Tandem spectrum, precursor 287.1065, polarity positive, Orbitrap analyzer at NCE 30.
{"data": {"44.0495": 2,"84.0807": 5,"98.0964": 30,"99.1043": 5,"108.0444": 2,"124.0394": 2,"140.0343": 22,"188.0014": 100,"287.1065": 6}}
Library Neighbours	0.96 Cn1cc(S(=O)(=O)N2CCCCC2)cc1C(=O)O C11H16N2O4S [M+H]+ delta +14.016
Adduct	[M+H]+
Neutral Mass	286.0987
Formula	C12H18N2O4S
Fragments	188.0014 C6H6NO4S+; 99.1043 C6H13N+; 98.0964 C6H12N+; 84.0807 C5H10N+
Groups	carboxylic acid, sulfonamide, piperidine
Smiles	CC1CCCN(S(=O)(=O)c2cc(C(=O)O)n(C)c2)C1
Name	1-METHYL-4-[(3-METHYLPIPERIDIN-1-YL)SULFONYL]-1H-PYRROLE-2-CARBOXYLIC ACID
